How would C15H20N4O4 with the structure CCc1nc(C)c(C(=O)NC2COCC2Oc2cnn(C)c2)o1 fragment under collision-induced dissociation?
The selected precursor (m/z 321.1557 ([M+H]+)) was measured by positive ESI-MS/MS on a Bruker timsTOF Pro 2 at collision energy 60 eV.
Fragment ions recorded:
138.055(11) = C7H8NO2+
137.072(32) = C7H9N2O+
120.045(15) = C7H6NO+
111.056(10) = C5H7N2O+
110.060(86) = C6H8NO+
99.056(7) = C4H7N2O+
94.066(6) = C6H8N+
82.066(100) = C5H8N+
CCS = 176.4
